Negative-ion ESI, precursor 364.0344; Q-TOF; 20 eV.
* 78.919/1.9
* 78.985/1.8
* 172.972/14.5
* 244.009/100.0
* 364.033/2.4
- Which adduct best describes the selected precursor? [M-H]-
- Give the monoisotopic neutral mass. 365.0409
- State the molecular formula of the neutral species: C12H20BrN3O3S
- Precursor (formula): C12H19BrN3O3S-
- Name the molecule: 4-bromo-N,3-diethyl-N-(1-methanesulfonylpropan-2-yl)-1H-pyrazole-5-carboxamide
- Structure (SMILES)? CCc1n[nH]c(C(=O)N(CC)C(C)CS(C)(=O)=O)c1Br
